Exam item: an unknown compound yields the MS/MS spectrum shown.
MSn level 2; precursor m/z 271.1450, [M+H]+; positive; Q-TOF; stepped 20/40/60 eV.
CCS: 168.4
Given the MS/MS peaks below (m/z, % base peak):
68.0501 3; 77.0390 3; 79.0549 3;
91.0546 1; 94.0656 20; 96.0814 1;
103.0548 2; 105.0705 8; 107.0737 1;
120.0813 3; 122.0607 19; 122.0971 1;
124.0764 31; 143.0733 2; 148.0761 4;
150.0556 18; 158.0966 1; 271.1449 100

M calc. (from [M+H]+): 271.1450 - 1.0073 = 270.1377 Da
My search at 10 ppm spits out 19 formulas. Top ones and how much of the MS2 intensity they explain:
C13H19FN2O3 -0.9 ppm, 97%
C16H18N2O2 +3.3 ppm, 100%
C9H15FN8O +9.0 ppm, 86%
C13H22N2O2S -9.2 ppm, 97%
best_formula=C16H18N2O2 ppm_error=+3.3 rdbe=9
Consistent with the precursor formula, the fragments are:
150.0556 C8H8NO2+, loss of C8H11N
148.0761 C9H10NO+, loss of C7H9NO
124.0764 C7H10NO+, loss of C9H9NO
122.0607 C7H8NO+, loss of C9H11NO
105.0705 C8H9+, loss of C8H10N2O2
94.0656 C6H8N+, loss of C10H11NO2
77.0390 C6H5+, loss of C10H14N2O2; phenyl
68.0501 C4H6N+, loss of C12H13NO2
Structural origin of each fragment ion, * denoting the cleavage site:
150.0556 *C(=O)c1oc(C2CC2)nc1C
148.0761 *C(=O)Nc1cccc(C)c1C
124.0764 *c1oc(C2CC2)nc1C
122.0607 *c1oc(C2CC2)nc1C
Output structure Cc1cccc(NC(=O)c2oc(C3CC3)nc2C)c1C, formula C16H18N2O2.
